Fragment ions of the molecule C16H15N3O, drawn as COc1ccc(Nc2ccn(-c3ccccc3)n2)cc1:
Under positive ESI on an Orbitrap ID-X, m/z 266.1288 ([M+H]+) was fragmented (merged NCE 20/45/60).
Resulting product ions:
big peaks (>30%): 158.071 [C9H8N3+] 266.129 [C16H16N3O+]
mid-size peaks (5-30%): 95.049 [C6H7O+] 103.054 104.049 [C7H6N+] 122.060 [C7H8NO+] 131.060
small peaks (<5%): 106.065 [C7H8N+] 130.065 134.060 148.063
